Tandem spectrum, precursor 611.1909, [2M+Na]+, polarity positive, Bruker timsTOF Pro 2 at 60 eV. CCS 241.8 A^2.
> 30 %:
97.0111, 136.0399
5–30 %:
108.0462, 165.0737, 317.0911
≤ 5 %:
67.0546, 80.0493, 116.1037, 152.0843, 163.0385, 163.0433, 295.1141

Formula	C17H14N2O3
Fragments	136.0399 C7H6NO2+
Smiles	COC(=O)c1cccc(C(=O)Nc2cccc3[nH]ccc23)c1
